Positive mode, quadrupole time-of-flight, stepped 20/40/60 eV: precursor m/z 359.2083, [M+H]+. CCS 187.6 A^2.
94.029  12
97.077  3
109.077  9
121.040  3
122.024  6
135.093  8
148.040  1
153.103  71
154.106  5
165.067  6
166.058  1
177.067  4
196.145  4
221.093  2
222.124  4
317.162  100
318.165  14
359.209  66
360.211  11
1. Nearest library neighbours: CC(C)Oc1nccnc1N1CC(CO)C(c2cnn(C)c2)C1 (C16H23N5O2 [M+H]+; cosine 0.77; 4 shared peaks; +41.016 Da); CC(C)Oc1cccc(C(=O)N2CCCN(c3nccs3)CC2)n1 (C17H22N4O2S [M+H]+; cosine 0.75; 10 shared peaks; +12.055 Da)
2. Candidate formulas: C14H29F3N4OS (-1.1 ppm), C18H34Cl2F2 (+1.3 ppm), C19H26N4O3 (+1.5 ppm), C14H32FN2O5P (-6.3 ppm); 45 CHNOPSFCl formulas within 10 ppm
3. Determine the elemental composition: C19H26N4O3
4. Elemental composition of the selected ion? C19H27N4O3+
5. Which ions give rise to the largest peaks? 317.162 C16H21N4O3+, 153.103 C8H13N2O+, 94.029 C5H4NO+
6. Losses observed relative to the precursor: C3H6 (propene) to 317.162
7. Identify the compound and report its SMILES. c1c(C)nn(CC2CN(C(=O)c3cccc(OC(C)C)n3)CCO2)c1C
